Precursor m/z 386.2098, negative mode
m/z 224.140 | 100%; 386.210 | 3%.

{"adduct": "[M-H]-", "candidate_formulas": "C15H35Cl2N5O2 (+0.8 ppm), C14H35ClN5O3P (+1.2 ppm), C21H29N3O4 (+3.3 ppm), C16H35FNO6P (-3.9 ppm), C21H30ClN5 (-4.9 ppm); 56 CHNOPSFCl formulas within 10 ppm", "formula": "C21H29N3O4", "fragments": "224.140 C11H18N3O2-", "smiles": "Cc1ccc(C(CNC(=O)C2CCN(C(=O)N3CCCC3)CC2)C(=O)O)cc1", "instrument": "Bruker timsTOF Pro 2", "collision_energy": "20 eV", "ccs": "202.4"}
